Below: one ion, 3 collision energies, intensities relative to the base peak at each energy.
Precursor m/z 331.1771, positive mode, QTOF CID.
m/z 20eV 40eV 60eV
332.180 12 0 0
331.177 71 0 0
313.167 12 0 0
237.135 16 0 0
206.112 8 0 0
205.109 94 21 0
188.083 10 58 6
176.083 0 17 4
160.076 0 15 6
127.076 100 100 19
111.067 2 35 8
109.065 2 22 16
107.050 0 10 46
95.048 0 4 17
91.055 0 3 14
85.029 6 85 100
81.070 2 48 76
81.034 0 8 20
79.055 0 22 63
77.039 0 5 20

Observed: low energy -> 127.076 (C7H11O2+) base peak; high energy -> 85.029 (C4H5O2+) base peak.
{"adduct": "[M+H]+", "formula": "C17H22N4O3", "smiles": "[nH]1nc(COc2ccccc2)nc1CNC(=O)CCC1CCCO1", "name": "3-(oxolan-2-yl)-N-{[3-(phenoxymethyl)-1H-1,2,4-triazol-5-yl]methyl}propanamide"}
